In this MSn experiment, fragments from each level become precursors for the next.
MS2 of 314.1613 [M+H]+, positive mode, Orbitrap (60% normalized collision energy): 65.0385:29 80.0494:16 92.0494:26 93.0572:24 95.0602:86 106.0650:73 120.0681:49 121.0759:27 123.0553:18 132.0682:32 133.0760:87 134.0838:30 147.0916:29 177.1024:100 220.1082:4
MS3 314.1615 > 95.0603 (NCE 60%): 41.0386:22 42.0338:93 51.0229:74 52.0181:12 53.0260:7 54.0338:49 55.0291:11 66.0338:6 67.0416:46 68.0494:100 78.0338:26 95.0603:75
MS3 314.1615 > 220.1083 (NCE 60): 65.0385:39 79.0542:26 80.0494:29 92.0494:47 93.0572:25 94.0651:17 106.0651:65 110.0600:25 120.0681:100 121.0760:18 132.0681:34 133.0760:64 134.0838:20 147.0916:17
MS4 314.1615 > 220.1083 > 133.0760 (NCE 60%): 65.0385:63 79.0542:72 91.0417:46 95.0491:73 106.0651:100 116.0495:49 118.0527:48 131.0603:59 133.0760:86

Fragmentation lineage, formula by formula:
C16H20N5O2+ -(C11H13N3O2)-> C5H7N2+
C16H20N5O2+ -(C5H6N2)-> C11H14N3O2+ -(C3H5NO2)-> C8H9N2+
Question: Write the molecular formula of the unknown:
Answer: C16H19N5O2
Question: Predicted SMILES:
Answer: c1(CNC(=O)c2cnnc(C)c2)cccc(N2CCOCC2)n1
